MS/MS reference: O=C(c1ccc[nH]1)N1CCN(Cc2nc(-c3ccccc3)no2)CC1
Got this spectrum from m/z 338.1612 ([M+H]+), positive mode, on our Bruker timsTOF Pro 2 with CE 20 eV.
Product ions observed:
<MZ>99.092 192.114 245.140</MZ>
<relInt>330 999 212</relInt>
